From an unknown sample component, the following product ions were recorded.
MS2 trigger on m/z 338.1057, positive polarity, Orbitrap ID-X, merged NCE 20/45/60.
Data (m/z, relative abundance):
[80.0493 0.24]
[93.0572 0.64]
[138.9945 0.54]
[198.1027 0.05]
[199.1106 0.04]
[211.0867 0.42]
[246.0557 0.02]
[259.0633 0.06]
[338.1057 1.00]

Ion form [M+H]+; neutral M computed as 338.1057 - 1.0073 = 337.0984.
Of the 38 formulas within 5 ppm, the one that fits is C19H16ClN3O (+0.7 ppm, RDBE 13).
Fragments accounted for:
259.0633 C14H12ClN2O+, loss of C5H5N
211.0867 C13H11N2O+, loss of C6H6ClN
198.1027 C12H12N3+, loss of C7H5ClO
138.9945 C7H4ClO+, loss of C12H13N3
93.0572 C6H7N+, loss of C13H10ClN2O
80.0493 C5H6N+, loss of C14H11ClN2O
Taken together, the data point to O=C(Nc1cccc(NCc2ccncc2)c1)c1ccccc1Cl (C19H16ClN3O).
